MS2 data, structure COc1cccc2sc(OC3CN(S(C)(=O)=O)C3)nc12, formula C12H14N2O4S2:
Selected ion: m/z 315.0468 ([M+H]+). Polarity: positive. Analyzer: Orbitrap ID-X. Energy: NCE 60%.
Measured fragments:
182.0280 <0.03> "C8H8NO2S+"
177.0253 <0.04> "C9H7NOS+"
167.0045 <0.03> "C7H5NO2S+"
165.0252 <0.05> "C8H7NOS+"
151.0093 <0.04> "C7H5NOS+"
134.0276 <0.02> "C4H8NO2S+"
78.9850 <0.09> "CH3O2S+"
56.0496 <1.00> "C3H6N+"
55.0418 <0.11> "C3H5N+"
54.0339 <0.08> "C3H4N+"
42.0340 <0.03> "C2H4N+"
